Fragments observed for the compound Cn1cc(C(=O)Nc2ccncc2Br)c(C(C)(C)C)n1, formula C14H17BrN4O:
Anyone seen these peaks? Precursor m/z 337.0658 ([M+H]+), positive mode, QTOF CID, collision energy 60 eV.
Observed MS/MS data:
# dominant (> 30 %)
121.076 / 122.084 / 123.056 / 150.079 / 165.103
# intermediate (5–30 %)
77.039 / 79.055 / 80.050 / 94.065 / 95.061 / 106.065 / 107.061 / 109.040 / 109.076 / 132.069 / 137.072 / 147.092 / 149.071
# minor (≤ 5 %)
81.058 / 82.029
